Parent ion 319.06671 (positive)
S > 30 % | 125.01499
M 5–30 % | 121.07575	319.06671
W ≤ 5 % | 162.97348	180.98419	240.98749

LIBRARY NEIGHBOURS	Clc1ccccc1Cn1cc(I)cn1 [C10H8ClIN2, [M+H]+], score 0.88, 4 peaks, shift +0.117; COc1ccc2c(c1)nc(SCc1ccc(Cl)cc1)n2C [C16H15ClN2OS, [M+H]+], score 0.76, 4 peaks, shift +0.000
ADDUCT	[M+H]+
FORMULA	C16H15ClN2OS
PRECURSOR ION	C16H16ClN2OS+
FRAGMENTS	125.01499 C7H6Cl+, 121.07575 C7H9N2+
DIAGNOSTIC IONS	125.01499 = chlorobenzyl
SMILES	O=C(CSCc1ccc(Cl)cc1)NN=Cc1ccccc1
INSTRUMENT	Orbitrap ID-X
COLLISION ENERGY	NCE 20%
